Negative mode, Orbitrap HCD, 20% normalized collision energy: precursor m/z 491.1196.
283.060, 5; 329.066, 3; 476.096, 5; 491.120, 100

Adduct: [M-H]-
Formula: C23H24O12
Fragments: 476.096 C22H20O12-, 329.066 C17H13O7-, 283.060 C16H11O5-
Rdbe: 12
Class: Benzenoids > Anthracenes
Groups: ketone, phenol, alcohol, methoxy, glycoside, benzene ring
Smiles: COc1c(OC2OC(CO)C(O)C(O)C2O)cc2c(c1O)C(=O)c1c(cc(C)c(O)c1OC)C2=O
Name: 3-(beta-D-Glucopyranosyloxy)-1,7-dihydroxy-2,8-dimethoxy-6-methyl-9,10-anthracenedione
Reported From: Senna obtusifolia, Senna tora
